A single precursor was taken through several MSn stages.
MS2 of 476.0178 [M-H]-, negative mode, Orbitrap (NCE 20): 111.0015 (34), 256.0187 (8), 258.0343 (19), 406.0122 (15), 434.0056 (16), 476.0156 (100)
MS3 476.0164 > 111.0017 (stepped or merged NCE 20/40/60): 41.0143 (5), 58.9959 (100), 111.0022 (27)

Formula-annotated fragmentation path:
C15H12F6N3O4S2- -(C11H9F6NO4S)-> C4H3N2S-
Formula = C15H13F6N3O4S2
Smiles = CC(=O)Nc1nc(C)c(S(=O)(=O)Nc2ccc(C(O)(C(F)(F)F)C(F)(F)F)cc2)s1
